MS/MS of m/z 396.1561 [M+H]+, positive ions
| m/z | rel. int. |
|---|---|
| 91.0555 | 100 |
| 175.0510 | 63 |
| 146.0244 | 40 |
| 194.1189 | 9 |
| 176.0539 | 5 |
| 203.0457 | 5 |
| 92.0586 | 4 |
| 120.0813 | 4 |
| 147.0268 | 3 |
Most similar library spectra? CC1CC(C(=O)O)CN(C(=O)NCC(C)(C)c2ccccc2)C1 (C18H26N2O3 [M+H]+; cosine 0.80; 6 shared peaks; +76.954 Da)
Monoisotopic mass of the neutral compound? 395.1481
Candidate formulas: C14H21N9O3S (0.0 ppm), C21H21N3O5 (+1.8 ppm), C17H27ClFNO6 (-5.7 ppm), C15H27Cl2F4N3 (-7.6 ppm); 128 CHNOPSFCl formulas within 10 ppm
What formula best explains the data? C21H21N3O5
Write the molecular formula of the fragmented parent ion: C21H22N3O5+
Fragment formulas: 175.0510 C9H7N2O2+, 146.0244 C8H4NO2+, 91.0555 C7H7+
Proposed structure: c12ccccc1[nH]c(=O)n(CC(=O)N(CCC(=O)OC)Cc1ccccc1)c2=O
Which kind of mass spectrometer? Bruker timsTOF Pro 2
CE: 40 eV
CCS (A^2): 188.8
